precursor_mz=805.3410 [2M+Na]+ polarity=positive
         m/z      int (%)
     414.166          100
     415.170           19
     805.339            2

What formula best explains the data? C20H21N7O2. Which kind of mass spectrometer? Bruker timsTOF Pro 2. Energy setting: 20/40/60 eV combined. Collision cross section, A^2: 276.9.
